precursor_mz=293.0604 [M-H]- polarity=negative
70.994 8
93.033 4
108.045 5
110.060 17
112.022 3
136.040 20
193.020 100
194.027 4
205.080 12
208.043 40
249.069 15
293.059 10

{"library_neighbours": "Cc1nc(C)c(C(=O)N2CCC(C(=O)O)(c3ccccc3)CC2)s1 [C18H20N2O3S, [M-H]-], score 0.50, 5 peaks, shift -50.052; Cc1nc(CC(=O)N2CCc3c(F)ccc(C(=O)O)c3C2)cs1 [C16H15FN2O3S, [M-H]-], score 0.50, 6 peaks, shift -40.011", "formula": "C13H14N2O4S", "fragments": "249.069 C12H13N2O2S-, 136.040 C7H6NO2-, 110.060 C6H8NO-", "groups": "carboxylic acid, amide, furan, thiazole", "smiles": "Cc1nc(C)c(C(=O)NCc2cc(C(=O)O)c(C)o2)s1", "instrument": "Bruker timsTOF Pro 2", "collision_energy": "20/40/60 eV combined", "ccs": "192.0"}
